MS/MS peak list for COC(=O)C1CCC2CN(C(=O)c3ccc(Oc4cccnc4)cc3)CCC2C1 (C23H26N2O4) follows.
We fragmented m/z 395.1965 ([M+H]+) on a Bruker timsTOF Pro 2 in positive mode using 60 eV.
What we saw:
INTENSE, over 30%: [198.0559 [C12H8NO2+]]
MODERATE, 5 to 30%: [115.0548 [C9H7+], 141.0579 [C10H7N+], 142.0657 [C10H8N+], 170.0607 [C11H8NO+]]
FAINT, up to 5%: [79.0550 [C6H7+], 93.0704 [C7H9+], 121.0292 [C7H5O2+], 169.0531 [C11H7NO+]]
CCS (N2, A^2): 205.5
